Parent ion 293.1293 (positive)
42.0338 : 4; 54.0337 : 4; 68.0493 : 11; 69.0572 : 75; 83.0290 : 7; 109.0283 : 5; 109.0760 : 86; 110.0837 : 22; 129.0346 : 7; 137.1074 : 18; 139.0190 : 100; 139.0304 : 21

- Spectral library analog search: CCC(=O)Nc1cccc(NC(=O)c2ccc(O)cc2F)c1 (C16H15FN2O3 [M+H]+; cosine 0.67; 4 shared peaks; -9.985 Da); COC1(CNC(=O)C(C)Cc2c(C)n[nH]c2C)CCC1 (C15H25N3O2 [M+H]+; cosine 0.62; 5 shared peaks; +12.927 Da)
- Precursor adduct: [M+H]+
- Deduce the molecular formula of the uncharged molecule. C15H17FN2O3
- Equivalents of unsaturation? 8
- Superclass/class: Benzenoids > Benzene and substituted derivatives > Benzoic acids and derivatives
- Name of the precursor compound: Acoramidis
- Give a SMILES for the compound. Fc1ccc(C(=O)O)cc1OCCCc1c(C)n[nH]c1C
- MS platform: Orbitrap ID-X
- Energy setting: NCE 60%
